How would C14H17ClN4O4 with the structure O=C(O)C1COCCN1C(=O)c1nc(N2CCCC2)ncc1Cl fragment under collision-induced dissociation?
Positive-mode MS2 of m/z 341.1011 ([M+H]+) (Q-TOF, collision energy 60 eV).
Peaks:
Dominant, 30-100%	140.0015 [C5H3ClN3+]
Intermediate, 5-30%	182.0487 [C8H9ClN3+] 153.0214 [C7H6ClN2+] 128.0013 [C4H3ClN3+] 112.9905 [C4H2ClN2+] 87.9954 85.9794
Minor, 0-5%	100.9904
CCS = 178.6
